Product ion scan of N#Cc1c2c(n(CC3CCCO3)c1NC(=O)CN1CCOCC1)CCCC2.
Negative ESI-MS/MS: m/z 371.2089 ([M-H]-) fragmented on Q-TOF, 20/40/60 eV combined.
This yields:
132.056 6
160.088 50 C9H10N3-
186.067 17 C10H8N3O-
287.146 6
371.208 100 C20H27N4O3-
CCS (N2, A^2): 204.2
